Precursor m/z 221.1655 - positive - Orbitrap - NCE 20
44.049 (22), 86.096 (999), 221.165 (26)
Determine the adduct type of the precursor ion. [M+H]+. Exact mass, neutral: 220.1576. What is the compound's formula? C13H20N2O. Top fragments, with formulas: 86.096 C5H12N+. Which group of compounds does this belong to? Organic acids and derivatives > Carboxylic acids and derivatives > Amino acids, peptides, and analogues. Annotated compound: prilocaine. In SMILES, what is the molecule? CCCNC(C)C(=O)Nc1ccccc1C.
